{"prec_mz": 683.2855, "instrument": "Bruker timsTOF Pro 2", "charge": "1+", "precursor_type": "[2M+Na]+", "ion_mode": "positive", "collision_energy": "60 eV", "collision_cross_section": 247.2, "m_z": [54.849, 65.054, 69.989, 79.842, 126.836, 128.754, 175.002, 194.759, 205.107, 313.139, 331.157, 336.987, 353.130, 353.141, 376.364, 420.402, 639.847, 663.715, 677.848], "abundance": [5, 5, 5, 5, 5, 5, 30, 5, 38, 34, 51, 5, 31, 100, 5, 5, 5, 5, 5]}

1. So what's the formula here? C17H19FN4O2
2. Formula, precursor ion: C34H38F2N8NaO4+
3. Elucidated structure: C1(c2ccnc(N)n2)CCCN(C(=O)COc2ccc(F)cc2)C1
